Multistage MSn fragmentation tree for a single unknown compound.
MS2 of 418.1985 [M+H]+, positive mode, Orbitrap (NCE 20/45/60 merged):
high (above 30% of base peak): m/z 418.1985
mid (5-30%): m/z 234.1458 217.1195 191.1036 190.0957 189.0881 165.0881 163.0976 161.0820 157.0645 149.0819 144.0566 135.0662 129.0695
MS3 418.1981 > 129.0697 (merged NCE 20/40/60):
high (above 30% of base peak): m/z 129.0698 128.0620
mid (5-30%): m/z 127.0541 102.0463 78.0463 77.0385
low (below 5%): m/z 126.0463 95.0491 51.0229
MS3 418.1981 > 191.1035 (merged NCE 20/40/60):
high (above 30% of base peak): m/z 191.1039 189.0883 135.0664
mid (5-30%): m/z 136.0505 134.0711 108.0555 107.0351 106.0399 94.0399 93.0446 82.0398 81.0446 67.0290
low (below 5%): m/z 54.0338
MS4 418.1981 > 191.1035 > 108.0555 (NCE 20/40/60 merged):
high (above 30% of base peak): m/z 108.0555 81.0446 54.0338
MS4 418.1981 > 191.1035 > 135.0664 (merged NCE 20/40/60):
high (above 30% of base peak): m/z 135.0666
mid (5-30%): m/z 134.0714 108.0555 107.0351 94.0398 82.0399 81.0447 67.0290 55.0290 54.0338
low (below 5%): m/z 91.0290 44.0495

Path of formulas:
C22H24N7O2+ -(C12H15N7O2)-> C10H9+
C22H24N7O2+ -(C14H13NO2)-> C8H11N6+ -(C2H4N2)-> C6H7N4+
Molecular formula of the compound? C22H23N7O2
Elucidated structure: CCn1nnc2c(N3CCN(C(=O)COc4ccc5ccccc5c4)CC3)ncnc21
